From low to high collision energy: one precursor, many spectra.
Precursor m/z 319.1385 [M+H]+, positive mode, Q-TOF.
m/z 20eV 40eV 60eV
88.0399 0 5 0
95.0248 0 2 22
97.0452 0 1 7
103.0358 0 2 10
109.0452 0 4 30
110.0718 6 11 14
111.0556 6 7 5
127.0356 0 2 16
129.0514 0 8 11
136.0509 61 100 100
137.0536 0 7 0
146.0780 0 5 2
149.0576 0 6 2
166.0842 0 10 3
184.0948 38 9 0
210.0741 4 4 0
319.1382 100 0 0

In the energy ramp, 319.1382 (C13H18F3N4O2+) starts as the base peak and 136.0509 (C6H6N3O+) ends as it.
1. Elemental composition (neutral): C13H17F3N4O2
2. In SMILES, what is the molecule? Cc1nccc(NC(=O)N2CCCC(O)(C(F)(F)F)CC2)n1
